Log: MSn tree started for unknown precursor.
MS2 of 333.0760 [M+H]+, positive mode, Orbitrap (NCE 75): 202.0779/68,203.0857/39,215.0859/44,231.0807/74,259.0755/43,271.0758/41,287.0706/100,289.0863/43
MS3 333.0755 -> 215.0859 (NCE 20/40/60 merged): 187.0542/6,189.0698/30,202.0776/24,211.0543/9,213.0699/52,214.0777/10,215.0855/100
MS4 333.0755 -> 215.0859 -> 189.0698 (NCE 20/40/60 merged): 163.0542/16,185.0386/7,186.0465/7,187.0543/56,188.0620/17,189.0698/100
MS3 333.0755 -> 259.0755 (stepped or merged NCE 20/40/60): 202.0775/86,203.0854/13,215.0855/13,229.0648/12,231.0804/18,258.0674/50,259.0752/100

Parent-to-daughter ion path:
C20H13O5+ -(C2H2O3)-> C18H11O2+
Molecular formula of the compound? C20H12O5
Which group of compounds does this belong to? 1-benzopyrans
Annotated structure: O=C1OC2(c3ccc(O)cc3Oc3cc(O)ccc32)c2ccccc21
Best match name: fluorescein
